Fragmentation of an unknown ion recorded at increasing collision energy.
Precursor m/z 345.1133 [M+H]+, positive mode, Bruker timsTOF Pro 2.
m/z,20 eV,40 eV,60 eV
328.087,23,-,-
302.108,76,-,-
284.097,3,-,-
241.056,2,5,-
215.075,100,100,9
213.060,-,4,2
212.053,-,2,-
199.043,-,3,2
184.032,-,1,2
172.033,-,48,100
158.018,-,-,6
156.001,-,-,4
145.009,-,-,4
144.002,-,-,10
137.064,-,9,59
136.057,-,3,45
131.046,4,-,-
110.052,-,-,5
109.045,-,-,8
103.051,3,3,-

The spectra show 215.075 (C10H13ClFN2+) as the strongest signal at low energy, with 172.033 (C8H8ClFN+) taking its place at high energy.
1. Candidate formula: C14H18ClFN4O3
2. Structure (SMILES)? NC(=O)NC(CO)C(=O)N1CCN(c2ccc(F)cc2Cl)CC1
